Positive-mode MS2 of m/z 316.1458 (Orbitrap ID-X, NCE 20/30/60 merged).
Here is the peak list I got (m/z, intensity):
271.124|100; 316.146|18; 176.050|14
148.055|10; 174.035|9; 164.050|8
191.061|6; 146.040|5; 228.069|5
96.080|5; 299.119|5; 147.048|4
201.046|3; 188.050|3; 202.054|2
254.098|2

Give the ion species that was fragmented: [M+H]+. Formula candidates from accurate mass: C17H18FN3O2 (+0.7 ppm), C10H26N3O4PS (+1.1 ppm), C9H22FN5O4S (+2.8 ppm), C20H17N3O (+4.3 ppm); 18 CHNOPSFCl formulas within 5 ppm. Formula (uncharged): C17H18FN3O2. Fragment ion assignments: 271.124 C16H16FN2O+, 191.061 C10H8FN2O+, 176.050 C10H7FNO+, 174.035 C10H5FNO+, 148.055 C9H7FN+. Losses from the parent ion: CH3NO (formamide (or NH3 + CO)) to 271.124. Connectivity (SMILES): NC(=O)C1(NC(=O)c2cnc3ccc(F)cc3c2)CCCCC1.
